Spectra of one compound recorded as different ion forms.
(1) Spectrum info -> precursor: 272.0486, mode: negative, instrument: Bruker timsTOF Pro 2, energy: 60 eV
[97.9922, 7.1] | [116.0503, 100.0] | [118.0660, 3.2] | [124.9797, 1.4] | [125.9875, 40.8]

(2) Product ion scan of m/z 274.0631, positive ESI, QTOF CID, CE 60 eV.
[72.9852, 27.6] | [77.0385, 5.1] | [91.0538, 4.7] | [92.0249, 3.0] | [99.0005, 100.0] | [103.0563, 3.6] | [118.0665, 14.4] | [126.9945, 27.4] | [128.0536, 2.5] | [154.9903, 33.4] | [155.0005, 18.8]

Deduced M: 273.0559 from 272.0486 as [M-H]-; 273.0558 from 274.0631 as [M+H]+.
Formula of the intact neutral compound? C15H12ClNO2. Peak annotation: from the [M+H]+ precursor, 154.9903 C7H4ClO2+; 126.9945 C6H4ClO+; 118.0665 C8H8N+; 99.0005 C5H4Cl+; 77.0385 C6H5+. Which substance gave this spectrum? 2-chloro-4-(2,3-dihydro-1H-indole-1-carbonyl)phenol. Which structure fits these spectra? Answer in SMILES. O=C(c1ccc(O)c(Cl)c1)N1CCc2ccccc21.
